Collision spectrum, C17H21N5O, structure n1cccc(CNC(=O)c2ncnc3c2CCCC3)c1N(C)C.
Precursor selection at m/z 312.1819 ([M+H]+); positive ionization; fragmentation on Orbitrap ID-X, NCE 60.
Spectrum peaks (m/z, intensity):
135.0914|1.00 C8H11N2+, 110.0597|0.54, 123.0914|0.20 C7H11N2+, 133.0757|0.19 C8H9N2+, 92.0491|0.15 C6H6N+, 65.0383|0.05, 108.0805|0.04, 79.0539|0.04, 91.0538|0.04, 150.0770|0.04, 118.0648|0.04 C8H8N+, 109.0504|0.04
